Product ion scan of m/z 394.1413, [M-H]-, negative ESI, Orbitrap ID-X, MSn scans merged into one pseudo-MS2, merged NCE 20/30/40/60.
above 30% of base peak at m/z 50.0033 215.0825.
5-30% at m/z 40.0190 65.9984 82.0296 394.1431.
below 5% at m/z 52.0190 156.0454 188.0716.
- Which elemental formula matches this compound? C21H21N3O5
- Which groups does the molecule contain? amide; methoxy; benzene ring
- Canonical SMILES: COc1cc(NC(=O)c2nn(-c3ccc(C)cc3)c(=O)cc2OC)cc(OC)c1
